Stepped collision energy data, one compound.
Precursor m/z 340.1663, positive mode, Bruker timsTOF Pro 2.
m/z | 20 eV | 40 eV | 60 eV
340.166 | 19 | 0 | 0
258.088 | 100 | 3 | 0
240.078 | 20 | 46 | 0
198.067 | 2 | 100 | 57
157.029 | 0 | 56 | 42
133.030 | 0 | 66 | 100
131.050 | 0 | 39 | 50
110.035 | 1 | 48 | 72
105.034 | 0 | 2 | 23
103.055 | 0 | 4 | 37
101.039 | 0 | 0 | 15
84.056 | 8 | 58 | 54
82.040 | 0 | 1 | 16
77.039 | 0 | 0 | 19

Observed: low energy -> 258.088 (C13H12N3O3+) base peak; high energy -> 133.030 (C8H5O2+) base peak.
What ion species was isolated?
[M+H]+
Product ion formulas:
258.088 C13H12N3O3+, 240.078 C13H10N3O2+, 198.067 C11H8N3O+, 157.029 C10H5O2+, 133.030 C8H5O2+, 131.050 C9H7O+, 110.035 C4H4N3O+, 105.034 C7H5O+
Anyone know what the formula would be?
C19H21N3O3
Any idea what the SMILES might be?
O=C(CC1OC(=O)c2ccccc21)Nc1ccnn1C1CCCCC1
Compound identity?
N-(1-cyclohexyl-1H-pyrazol-5-yl)-2-(3-oxo-1,3-dihydro-2-benzofuran-1-yl)acetamide
